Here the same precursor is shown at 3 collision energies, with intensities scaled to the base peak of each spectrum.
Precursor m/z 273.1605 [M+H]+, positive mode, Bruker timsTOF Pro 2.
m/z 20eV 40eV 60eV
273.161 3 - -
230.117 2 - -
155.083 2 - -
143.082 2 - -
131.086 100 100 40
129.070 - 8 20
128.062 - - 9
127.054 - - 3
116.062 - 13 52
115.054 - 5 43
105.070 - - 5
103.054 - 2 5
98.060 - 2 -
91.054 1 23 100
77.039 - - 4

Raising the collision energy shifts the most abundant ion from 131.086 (C10H11+) to 91.054 (C7H7+).
Main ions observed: 131.086 C10H11+; 129.070 C10H9+; 116.062 C9H8+; 115.054 C9H7+; 91.054 C7H7+
Formula: C16H20N2O2
Identify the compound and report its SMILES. C(NC(=O)C1CC(=O)N(C)C1)c1ccc2c(c1)CCC2
